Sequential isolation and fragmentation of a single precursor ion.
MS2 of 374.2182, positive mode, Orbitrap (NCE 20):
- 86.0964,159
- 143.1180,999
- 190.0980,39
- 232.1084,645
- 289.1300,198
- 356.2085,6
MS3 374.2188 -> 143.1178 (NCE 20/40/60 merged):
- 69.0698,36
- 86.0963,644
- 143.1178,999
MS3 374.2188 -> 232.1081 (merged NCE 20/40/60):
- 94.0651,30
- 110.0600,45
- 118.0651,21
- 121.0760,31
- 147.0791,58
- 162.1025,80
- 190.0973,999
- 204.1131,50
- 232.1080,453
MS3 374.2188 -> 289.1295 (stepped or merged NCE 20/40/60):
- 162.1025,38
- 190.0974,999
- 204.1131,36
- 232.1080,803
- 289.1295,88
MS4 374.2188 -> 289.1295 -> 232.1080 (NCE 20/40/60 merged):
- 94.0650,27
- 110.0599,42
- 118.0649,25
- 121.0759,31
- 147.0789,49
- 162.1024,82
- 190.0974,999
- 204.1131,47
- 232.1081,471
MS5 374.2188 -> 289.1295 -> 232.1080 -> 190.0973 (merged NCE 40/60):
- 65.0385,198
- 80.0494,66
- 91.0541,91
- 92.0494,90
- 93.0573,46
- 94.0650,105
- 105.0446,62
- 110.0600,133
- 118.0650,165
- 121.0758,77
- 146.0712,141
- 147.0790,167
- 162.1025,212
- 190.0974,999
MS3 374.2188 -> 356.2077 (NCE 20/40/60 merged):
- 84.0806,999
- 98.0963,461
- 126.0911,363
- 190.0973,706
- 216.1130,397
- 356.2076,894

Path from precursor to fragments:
C19H28N5O3+ -(C12H13N3O2)-> C7H15N2O+
C19H28N5O3+ -(C7H14N2O)-> C12H14N3O2+
C19H28N5O3+ -(C5H11N)-> C14H17N4O3+ -(C2H3NO)-> C12H14N3O2+ -(C2H2O)-> C10H12N3O+
C19H28N5O3+ -(H2O)-> C19H26N5O2+
1. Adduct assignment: [M+H]+
2. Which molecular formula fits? C19H27N5O3
3. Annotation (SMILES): Cc1nn(C)c2[nH]c(=O)c(CCC(=O)NCC(=O)N3CCCCC3)c(C)c12
